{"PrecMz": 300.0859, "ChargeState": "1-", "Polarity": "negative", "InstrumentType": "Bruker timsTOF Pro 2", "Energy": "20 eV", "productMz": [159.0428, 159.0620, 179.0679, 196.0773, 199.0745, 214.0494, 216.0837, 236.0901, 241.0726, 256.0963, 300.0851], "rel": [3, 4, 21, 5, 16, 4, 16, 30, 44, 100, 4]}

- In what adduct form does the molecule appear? [M-H]-
- Losses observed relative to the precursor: CO2 (carbon dioxide) to 256.0963
- Empirical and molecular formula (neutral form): C14H14F3NO3
- Propose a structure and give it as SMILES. CN(Cc1cccc(C(F)(F)F)c1)C(=O)C1(C(=O)O)CC1
- Identify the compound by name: 1-[methyl({[3-(trifluoromethyl)phenyl]methyl})carbamoyl]cyclopropane-1-carboxylic acid
